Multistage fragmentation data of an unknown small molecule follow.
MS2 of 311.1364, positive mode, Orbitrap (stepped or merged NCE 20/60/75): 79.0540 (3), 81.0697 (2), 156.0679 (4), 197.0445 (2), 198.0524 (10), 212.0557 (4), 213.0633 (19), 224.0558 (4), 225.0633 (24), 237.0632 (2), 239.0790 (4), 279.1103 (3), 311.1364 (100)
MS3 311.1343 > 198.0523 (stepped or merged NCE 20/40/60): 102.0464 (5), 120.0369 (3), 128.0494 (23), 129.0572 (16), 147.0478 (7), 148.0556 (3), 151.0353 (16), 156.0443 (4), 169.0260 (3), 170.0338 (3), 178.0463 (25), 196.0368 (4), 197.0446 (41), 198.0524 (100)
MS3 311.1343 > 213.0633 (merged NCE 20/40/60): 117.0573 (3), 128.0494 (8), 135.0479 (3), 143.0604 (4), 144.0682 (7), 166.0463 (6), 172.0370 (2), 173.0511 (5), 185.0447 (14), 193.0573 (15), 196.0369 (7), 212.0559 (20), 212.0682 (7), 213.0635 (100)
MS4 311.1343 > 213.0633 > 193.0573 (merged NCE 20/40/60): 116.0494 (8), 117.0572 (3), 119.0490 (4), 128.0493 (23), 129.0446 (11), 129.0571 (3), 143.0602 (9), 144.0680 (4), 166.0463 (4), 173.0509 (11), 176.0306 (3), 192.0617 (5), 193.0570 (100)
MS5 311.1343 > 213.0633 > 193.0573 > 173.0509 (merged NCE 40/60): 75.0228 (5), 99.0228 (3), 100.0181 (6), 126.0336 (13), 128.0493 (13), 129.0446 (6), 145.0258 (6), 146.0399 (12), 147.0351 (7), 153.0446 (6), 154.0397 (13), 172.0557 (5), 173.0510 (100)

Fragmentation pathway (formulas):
C16H18F3N2O+ -(C6H11NO)-> C10H7F3N+
C16H18F3N2O+ -(C6H10O)-> C10H8F3N2+ -(FH)-> C10H7F2N2+ -(FH)-> C10H6FN2+
{"adduct": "[M+H]+", "formula": "C16H17F3N2O", "smiles": "OCC1CCCN(c2ccnc3cc(C(F)(F)F)ccc23)C1"}
